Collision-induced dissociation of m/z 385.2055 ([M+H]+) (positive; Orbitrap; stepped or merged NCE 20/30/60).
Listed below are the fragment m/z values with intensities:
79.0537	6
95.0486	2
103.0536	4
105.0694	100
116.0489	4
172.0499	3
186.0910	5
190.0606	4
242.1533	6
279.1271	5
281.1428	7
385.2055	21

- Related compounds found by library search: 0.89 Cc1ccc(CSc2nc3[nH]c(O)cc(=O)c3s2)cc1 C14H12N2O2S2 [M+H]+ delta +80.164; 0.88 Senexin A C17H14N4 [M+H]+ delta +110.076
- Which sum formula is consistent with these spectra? C21H28N4OS
- Annotated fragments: 281.1428 C13H21N4OS+; 279.1271 C13H19N4OS+; 116.0489 C8H6N+; 105.0694 C8H9+; 79.0537 C6H7+
- Best-matching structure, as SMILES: Cc1ccc(CN(Cc2cc(=O)n3nc(C(C)C)sc3n2)CC(C)C)cc1
